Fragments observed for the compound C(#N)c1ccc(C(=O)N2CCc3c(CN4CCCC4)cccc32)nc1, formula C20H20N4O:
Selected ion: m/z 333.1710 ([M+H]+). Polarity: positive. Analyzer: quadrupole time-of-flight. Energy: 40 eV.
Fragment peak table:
m=103.030;h=100
m=115.054;h=4
m=121.040;h=7
m=130.065;h=10
m=131.024;h=24
m=131.073;h=18
m=158.060;h=4
m=244.087;h=9
